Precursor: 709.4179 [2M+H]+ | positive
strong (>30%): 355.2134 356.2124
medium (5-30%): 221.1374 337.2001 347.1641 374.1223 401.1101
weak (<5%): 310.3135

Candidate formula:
C20H26N4O2
Assign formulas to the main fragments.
355.2134 C20H27N4O2+
Instrument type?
Bruker timsTOF Pro 2
Energy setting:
stepped 20/40/60 eV
Collision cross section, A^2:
242.7
